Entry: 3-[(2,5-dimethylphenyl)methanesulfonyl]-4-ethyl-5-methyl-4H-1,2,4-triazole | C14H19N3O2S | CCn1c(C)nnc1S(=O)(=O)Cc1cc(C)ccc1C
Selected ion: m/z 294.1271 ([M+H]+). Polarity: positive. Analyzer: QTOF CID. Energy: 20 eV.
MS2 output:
"96.0562","2" (C4H6N3+)|"119.0862","28" (C9H11+)|"202.1348","8"|"230.1658","100"|"294.1279","3" (C14H20N3O2S+)
